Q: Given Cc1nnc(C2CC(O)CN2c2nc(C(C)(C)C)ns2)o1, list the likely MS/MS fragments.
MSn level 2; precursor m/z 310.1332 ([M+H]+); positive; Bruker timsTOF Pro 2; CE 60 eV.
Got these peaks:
{226.1006, 19} = C10H16N3OS+
{208.0909, 33} = C10H14N3S+
{198.1059, 13} = C9H16N3S+
{170.0754, 29} = C7H12N3S+
{143.0277, 16}
{125.0175, 100} = C5H5N2S+
{116.0536, 11}
{116.0172, 27}
{115.0331, 13}
{111.0564, 26} = C5H7N2O+
{98.0064, 20}
{93.0453, 61} = C5H5N2+
{88.0220, 69}
{84.0812, 9}
{84.0452, 9} = C4H6NO+
{67.0420, 20} = C4H5N+
